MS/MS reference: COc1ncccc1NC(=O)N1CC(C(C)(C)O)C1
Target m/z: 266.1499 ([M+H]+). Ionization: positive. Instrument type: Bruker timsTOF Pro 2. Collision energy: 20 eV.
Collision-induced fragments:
151.051 100 C7H7N2O2+
266.151 42 C13H20N3O3+
116.108 12 C6H14NO+
180.078 9 C8H10N3O2+
136.028 2 C6H4N2O2+
